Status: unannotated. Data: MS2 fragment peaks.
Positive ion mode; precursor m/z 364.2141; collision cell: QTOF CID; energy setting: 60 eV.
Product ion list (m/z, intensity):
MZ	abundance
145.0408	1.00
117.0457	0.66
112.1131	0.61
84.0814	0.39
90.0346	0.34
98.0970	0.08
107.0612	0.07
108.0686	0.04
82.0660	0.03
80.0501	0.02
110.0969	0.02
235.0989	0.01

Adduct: [M+H]+
Formula: C21H25N5O
Smiles: CCN1CCCC1CN(Cc1ccncc1)C(=O)c1cccc2cn[nH]c12
